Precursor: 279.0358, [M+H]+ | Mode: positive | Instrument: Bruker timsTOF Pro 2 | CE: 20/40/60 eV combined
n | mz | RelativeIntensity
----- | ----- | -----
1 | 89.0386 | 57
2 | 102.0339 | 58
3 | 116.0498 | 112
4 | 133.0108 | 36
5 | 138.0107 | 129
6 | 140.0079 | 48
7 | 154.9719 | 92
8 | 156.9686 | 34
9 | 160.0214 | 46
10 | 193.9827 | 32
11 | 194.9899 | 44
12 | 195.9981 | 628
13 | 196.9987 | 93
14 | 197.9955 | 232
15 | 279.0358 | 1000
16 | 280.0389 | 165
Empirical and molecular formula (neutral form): C13H11ClN2OS
Molecular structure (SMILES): O=C(NC1CC1)c1cnc(-c2ccccc2Cl)s1
